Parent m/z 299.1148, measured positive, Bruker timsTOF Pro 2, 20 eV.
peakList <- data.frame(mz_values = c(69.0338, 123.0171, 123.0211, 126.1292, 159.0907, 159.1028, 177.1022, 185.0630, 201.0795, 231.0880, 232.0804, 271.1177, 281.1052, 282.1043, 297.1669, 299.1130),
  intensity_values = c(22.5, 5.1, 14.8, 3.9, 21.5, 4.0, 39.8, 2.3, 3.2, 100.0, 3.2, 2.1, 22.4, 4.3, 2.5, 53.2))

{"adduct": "[M+H]+", "neutral_mass": "298.1066", "neutral_losses": "H2O (water) to 281.1052", "formula": "C15H14N4O3", "groups": "amide; benzene ring", "smiles": "O=C(Nc1cccc(NC(=O)C2CC2)c1)c1ccc(=O)[nH]n1", "name": "N-(3-cyclopropaneamidophenyl)-6-oxo-1,6-dihydropyridazine-3-carboxamide"}
